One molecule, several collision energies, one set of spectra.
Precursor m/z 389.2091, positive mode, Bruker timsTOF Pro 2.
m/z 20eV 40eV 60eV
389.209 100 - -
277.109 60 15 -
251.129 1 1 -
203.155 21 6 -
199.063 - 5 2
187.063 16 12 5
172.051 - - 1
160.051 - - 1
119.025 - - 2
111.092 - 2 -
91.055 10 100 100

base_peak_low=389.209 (C22H25N6O+); base_peak_high=91.055 (C7H7+)
1. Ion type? [M+H]+
2. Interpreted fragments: 203.155 C13H19N2+, 187.063 C9H7N4O+, 91.055 C7H7+
3. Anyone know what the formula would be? C22H24N6O
4. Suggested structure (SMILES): O=C(Nc1ccc(-n2cccn2)nc1)N1CC2CN(Cc3ccccc3)CC2C1
